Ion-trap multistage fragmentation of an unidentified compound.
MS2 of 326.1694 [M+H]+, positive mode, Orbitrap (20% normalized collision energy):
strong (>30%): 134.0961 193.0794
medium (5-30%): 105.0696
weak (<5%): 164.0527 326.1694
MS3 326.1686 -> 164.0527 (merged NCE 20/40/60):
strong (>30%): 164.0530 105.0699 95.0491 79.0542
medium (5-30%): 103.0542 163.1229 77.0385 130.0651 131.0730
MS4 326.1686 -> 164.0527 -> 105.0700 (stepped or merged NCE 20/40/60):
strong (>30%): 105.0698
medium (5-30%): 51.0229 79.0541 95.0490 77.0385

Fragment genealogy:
C19H24N3S+ -(C10H14N2)-> C9H10NS+ -(CHNS)-> C8H9+
Formula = C19H23N3S
Name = 1-(2,3-dimethylphenyl)-5-(2-phenylethyl)-1,3,5-triazinane-2-thione
Smiles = Cc1cccc(N2CN(CCc3ccccc3)CNC2=S)c1C
